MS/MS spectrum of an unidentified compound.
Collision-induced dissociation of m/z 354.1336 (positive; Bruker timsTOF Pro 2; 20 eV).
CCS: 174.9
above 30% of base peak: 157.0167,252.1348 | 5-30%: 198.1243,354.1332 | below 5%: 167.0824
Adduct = [M+H]+
Fragments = 252.1348 C12H18N3O3+, 198.1243 C9H16N3O2+, 157.0167 C6H6ClN2O+
Formula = C15H20ClN5O3
Smiles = O1CC(Oc2cnn(C)c2)C(N(C)C(=O)CCn2cc(Cl)cn2)C1
